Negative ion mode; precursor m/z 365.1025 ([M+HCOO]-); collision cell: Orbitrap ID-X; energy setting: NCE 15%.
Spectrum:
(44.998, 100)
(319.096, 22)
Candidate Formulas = C15H17ClN4O2 (+0.9 ppm), C11H22ClFO7 (+1.5 ppm), C20H16O4 (-1.8 ppm), C13H16N6O2S (-3.9 ppm); 34 CHNOPSFCl formulas within 5 ppm
Formula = C15H17ClN4O2
Name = 2-(3-CHLORO-4-METHOXYPHENYL)-1-{3-METHYL-5H,6H,7H,8H-[1,2,4]TRIAZOLO[4,3-A]PYRAZIN-7-YL}ETHAN-1-ONE
Smiles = COc1ccc(CC(=O)N2CCn3c(C)nnc3C2)cc1Cl
